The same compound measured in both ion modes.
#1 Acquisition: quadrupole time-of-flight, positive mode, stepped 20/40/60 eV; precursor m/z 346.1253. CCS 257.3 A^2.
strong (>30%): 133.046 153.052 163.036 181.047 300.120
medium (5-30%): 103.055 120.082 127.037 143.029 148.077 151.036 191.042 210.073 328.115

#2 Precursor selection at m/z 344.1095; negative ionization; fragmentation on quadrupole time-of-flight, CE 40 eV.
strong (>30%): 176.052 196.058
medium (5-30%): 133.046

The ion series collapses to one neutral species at 345.1180 from 346.1253 as [M+H]+, 345.1168 from 344.1095 as [M-H]-.
1. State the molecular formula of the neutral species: C19H17F2NO3
2. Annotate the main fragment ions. from the [M+H]+ precursor, 328.115 C19H16F2NO2+, 300.120 C18H16F2NO+, 181.047 C10H7F2O+, 163.036 C10H5F2+, 153.052 C9H7F2+
3. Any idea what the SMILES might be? C(=O)(NCC(C(=O)O)c1ccccc1)C1CC1c1cccc(F)c1F
